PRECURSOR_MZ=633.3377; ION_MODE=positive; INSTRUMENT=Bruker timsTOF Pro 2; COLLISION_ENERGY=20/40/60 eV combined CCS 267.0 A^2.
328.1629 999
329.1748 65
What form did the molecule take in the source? [2M+Na]+. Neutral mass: 305.1739. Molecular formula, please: C16H23N3O3. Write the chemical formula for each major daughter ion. 328.1629 C16H23N3NaO3+.
